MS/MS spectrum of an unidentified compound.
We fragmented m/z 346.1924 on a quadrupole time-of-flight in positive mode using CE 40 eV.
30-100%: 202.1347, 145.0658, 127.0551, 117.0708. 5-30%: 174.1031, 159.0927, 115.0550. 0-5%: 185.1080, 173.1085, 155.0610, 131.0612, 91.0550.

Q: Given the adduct [M+H]+, what is the neutral mass? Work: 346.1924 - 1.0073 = 345.1851 Da.
Got 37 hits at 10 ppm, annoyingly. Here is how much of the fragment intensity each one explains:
C19H24FN3O2 -0.4 ppm, 96%
C22H23N3O +2.9 ppm, 96%
C19H27N3OS -6.8 ppm, 96%
Result: C22H23N3O (+2.9 ppm, RDBE 13). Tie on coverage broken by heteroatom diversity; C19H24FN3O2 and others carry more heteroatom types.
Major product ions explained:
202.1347 C12H16N3+, loss of C10H8O
174.1031 C10H12N3+, loss of C12H12O
159.0927 C10H11N2+, loss of C12H13NO
145.0658 C10H9O+, loss of C12H15N3
127.0551 C10H7+, loss of C12H17N3O
117.0708 C9H9+, loss of C13H15N3O
115.0550 C9H7+, loss of C13H17N3O
Substructures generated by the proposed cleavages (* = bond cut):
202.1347 *N1CCCN(c2ccccc2C#N)CC1
145.0658 *C(=O)C1CC1c1ccccc1
117.0708 *C1CC1c1ccccc1
115.0550 *C1CC1c1ccccc1
The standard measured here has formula C22H23N3O and structure N#Cc1ccccc1N1CCCN(C(=O)C2CC2c2ccccc2)CC1.
